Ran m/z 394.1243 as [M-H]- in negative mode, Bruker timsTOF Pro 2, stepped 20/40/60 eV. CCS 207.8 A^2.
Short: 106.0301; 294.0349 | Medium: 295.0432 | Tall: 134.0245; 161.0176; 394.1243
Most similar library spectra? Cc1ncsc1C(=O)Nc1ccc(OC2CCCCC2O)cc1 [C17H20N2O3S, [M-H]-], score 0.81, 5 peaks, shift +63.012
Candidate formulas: C21H21N3O3S (+3.1 ppm), C15H22N7O2PS (+5.7 ppm), C14H24ClFN5O3P (+6.7 ppm), C13H28F2NO6PS (-6.9 ppm); 135 CHNOPSFCl formulas within 10 ppm
Which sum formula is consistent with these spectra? C21H21N3O3S
Which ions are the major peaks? 294.0349 C15H8N3O2S-; 161.0176 C8H5N2S-; 134.0245 C7H4NO2-; 106.0301 C6H4NO-
Connectivity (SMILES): c1cc(-c2ncc(C(=O)Nc3ccc(OC4CCCCC4O)cc3)s2)ccn1
